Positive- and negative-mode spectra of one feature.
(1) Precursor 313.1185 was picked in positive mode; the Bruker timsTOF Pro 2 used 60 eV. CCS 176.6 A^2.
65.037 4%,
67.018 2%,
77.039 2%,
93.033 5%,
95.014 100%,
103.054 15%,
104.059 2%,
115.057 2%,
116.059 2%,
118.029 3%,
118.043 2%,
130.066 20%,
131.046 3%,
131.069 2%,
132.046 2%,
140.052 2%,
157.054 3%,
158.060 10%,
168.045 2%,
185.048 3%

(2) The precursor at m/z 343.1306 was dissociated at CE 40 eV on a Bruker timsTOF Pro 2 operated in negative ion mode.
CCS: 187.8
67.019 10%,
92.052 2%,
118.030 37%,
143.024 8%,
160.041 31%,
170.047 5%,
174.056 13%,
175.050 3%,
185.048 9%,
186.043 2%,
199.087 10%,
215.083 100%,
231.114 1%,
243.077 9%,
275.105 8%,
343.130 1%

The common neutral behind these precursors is 344.1374 from 313.1185 as [M+H-CH3OH]+, 344.1379 from 343.1306 as [M-H]-.
FORMULA: C18H20N2O5
FRAGMENTS: from the [M+H-CH3OH]+ precursor, 158.060 C10H8NO+; 157.054 C10H7NO+; 95.014 C5H3O2+; 65.037 C5H5+
SMILES: CCC(C)(NC(=O)c1cccc(NC(=O)c2ccco2)c1)C(=O)OC
